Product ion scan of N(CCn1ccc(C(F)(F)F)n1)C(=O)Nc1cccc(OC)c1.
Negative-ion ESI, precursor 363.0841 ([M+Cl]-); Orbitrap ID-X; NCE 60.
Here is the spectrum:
107.037 | 48%; 130.983 | 26%; 135.017 | 100%
